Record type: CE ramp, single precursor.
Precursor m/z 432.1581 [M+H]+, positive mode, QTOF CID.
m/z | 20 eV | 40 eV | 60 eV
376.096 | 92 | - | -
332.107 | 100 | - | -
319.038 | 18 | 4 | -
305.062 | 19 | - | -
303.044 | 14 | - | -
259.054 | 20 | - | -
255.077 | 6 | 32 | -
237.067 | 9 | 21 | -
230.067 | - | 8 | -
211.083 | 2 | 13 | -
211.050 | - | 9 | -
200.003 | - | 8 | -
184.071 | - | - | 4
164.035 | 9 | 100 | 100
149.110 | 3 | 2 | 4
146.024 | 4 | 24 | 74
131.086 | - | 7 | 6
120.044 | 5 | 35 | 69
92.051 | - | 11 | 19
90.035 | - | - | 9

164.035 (C8H6NO3+) becomes the base peak at high energy, while 332.107 (C16H18N3O3S+) holds that role at low energy.
Question: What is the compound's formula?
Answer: C21H25N3O5S
Question: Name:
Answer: tert-butyl N-(4-{[3-(cyclopropylsulfamoyl)phenyl]carbamoyl}phenyl)carbamate
Question: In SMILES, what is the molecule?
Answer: CC(C)(C)OC(=O)Nc1ccc(C(=O)Nc2cccc(S(=O)(=O)NC3CC3)c2)cc1
